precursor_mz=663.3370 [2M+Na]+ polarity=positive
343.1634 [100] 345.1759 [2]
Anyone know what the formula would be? C17H24N2O4. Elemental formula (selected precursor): C34H48N4NaO8+. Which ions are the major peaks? 343.1634 C17H24N2NaO4+. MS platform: Bruker timsTOF Pro 2. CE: 20 eV. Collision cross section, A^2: 253.0.
